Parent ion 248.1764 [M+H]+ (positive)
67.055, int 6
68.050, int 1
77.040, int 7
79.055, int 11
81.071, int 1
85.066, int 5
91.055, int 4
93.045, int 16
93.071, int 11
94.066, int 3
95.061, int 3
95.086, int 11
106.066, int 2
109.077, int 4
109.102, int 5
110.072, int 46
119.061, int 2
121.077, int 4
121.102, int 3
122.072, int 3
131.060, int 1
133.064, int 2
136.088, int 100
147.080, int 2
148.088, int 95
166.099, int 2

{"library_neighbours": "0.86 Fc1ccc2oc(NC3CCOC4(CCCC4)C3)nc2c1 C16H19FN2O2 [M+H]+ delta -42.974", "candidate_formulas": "C11H22FN3O2 (-1.9 ppm), C14H21N3O (+2.7 ppm), C12H26NO2P (-4.0 ppm), C13H26ClNO (-4.7 ppm), C7H18FN9 (+8.9 ppm)", "formula": "C14H21N3O", "fragments": "148.088 C8H10N3+, 136.088 C7H10N3+, 110.072 C5H8N3+", "rdbe": "6", "groups": "pyrimidine", "smiles": "Cc1ccnc(NC2CCOC3(CCCC3)C2)n1", "instrument": "Bruker timsTOF Pro 2", "collision_energy": "40 eV", "ccs": "156.6"}
